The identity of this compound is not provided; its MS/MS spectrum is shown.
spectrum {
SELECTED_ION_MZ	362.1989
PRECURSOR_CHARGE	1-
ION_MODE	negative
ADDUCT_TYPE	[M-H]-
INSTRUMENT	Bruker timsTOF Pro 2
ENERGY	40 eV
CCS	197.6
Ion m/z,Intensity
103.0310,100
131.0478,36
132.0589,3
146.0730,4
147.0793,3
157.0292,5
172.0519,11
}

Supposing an [M-H]- ion, M works out to 362.1989 + 1.0073 = 363.2062 Da.
Accurate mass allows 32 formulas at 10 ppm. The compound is C21H25N5O (+0.7 ppm, 12 rings plus double bonds).
So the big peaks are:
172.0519 C9H6N3O-, loss of C12H18N2
157.0292 C8H3N3O-, loss of C13H21N2
146.0730 C8H8N3-, loss of C13H16N2O
132.0589 C7H6N3-, loss of C14H18N2O
103.0310 C6H3N2-, loss of C15H21N3O
So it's CN(CC(=O)NC1CCN(Cc2ccccc2)CC1)c1ccc(C#N)cn1, which fits C21H25N5O.
